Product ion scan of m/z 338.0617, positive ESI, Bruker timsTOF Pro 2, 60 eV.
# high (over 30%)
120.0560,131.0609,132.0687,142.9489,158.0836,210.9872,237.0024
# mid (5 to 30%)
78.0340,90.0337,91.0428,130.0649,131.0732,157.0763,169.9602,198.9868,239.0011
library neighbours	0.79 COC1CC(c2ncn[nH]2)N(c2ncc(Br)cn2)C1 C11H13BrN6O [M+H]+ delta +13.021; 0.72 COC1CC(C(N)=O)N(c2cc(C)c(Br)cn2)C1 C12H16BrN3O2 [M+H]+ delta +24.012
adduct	[M+H]+
formula	C13H16BrN5O
precursor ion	C13H17BrN5O+
fragments	237.0024 C10H10BrN2+; 158.0836 C10H10N2+; 132.0687 C8H8N2+
smiles	COC1CC(c2ncn[nH]2)N(c2ccc(Br)c(C)n2)C1
name	3-bromo-6-[(2S,4R)-4-methoxy-2-(1H-1,2,4-triazol-5-yl)pyrrolidin-1-yl]-2-methylpyridine
